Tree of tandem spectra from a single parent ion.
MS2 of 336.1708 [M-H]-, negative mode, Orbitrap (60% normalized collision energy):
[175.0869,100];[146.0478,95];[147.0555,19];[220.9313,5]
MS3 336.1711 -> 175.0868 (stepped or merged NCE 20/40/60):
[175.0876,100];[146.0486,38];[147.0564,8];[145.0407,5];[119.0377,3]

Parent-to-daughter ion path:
C20H22N3O2- -(C10H11NO)-> C10H11N2O-
Proposed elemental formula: C20H23N3O2. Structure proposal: c1c(NC(=O)NCCCc2ccccc2)ccc2c1CC(=O)N2CC.
